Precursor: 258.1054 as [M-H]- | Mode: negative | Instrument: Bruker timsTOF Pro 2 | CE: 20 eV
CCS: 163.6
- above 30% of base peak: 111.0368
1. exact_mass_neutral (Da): 259.1121
2. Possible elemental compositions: C16H18ClN (-0.4 ppm), C11H15F2N3O2 (-2.1 ppm), C14H14FN3O (+2.3 ppm), C8H16F3N3O3 (-6.6 ppm), C7H11F2N9 (+8.2 ppm); 15 CHNOPSFCl formulas within 10 ppm
3. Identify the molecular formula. C14H14FN3O
4. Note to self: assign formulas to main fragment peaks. 111.0368 C5H4FN2-
5. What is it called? 3-(3-fluoropyridin-4-yl)-1-[(1S)-1-phenylethyl]urea
6. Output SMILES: c1(F)cnccc1NC(=O)NC(C)c1ccccc1
